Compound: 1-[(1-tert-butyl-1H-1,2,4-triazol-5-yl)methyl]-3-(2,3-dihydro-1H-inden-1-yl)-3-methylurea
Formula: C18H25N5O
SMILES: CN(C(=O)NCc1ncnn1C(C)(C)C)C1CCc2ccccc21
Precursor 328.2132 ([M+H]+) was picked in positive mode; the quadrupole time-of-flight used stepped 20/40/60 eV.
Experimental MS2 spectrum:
# Big peaks
99.0673 [C3H7N4+]; 117.0705 [C9H9+]; 156.0886 [C5H10N5O+]
# Mid-size peaks
70.0408 [C2H4N3+]; 82.0408 [C3H4N3+]; 91.0548 [C7H7+]; 115.0547 [C9H7+]; 125.0464 [C4H5N4O+]; 155.1298 [C7H15N4+]; 181.1090 [C8H13N4O+]; 212.1512 [C9H18N5O+]
# Small peaks
148.1127 [C10H14N+]
Collision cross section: 179.2
